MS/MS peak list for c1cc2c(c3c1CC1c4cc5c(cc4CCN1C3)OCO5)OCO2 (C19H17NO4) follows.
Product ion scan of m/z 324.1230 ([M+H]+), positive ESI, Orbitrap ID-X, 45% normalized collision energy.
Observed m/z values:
high (> 30 %) | 176.0706 [C10H10NO2+]; 149.0596 [C9H9O2+]
mid (5–30 %) | 324.1232 [C19H18NO4+]; 119.0490 [C8H7O+]; 91.0541 [C7H7+]
low (≤ 5 %) | 249.0910 [C17H13O2+]; 174.0552 [C10H8NO2+]
